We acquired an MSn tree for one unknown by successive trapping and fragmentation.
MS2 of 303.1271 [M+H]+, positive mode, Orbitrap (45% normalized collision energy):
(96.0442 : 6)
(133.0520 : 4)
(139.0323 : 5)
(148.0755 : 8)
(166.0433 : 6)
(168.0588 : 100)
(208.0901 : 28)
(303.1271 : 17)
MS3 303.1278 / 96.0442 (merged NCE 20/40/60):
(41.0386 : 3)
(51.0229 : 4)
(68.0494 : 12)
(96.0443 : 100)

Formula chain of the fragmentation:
C15H19N4OS+, minus C10H13N3S gives C5H6NO+
formula	C15H18N4OS
smiles	CSc1nc(C)cc(N2CC(COc3cccnc3)C2)n1
